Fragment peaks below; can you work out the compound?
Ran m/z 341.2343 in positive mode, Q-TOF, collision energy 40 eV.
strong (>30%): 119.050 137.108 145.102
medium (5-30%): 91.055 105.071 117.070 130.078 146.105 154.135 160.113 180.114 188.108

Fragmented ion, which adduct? [M+H]+. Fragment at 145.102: C11H13+. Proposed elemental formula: C20H28N4O. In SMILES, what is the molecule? Cc1ccccc1C1CCCN1C(=O)NCCc1c(C)nn(C)c1C.
